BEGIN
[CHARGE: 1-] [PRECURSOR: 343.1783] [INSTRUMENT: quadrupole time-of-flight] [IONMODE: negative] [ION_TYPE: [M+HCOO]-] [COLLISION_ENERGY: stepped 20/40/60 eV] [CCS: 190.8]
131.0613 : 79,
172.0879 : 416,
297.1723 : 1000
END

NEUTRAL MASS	298.1794
FORMULA	C17H22N4O
FRAGMENTS	297.1723 C17H21N4O-; 172.0879 C10H10N3-
SMILES	c1ccc(-n2cc(NC(=O)NC3(CC)CCC3)c(C)n2)cc1
